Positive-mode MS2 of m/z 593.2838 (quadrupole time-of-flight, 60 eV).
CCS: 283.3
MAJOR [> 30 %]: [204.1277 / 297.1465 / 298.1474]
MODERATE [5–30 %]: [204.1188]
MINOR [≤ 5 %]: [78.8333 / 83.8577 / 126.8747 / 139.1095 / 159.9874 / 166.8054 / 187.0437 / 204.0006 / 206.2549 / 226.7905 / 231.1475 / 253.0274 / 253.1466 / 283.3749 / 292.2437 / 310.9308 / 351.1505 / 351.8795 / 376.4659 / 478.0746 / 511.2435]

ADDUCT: [2M+H]+
FORMULA: C15H16N6O
PRECURSOR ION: C30H33N12O2+
SMILES: O=C(c1cc[nH]c1)N1CCC(Nc2ccc3nccn3n2)C1
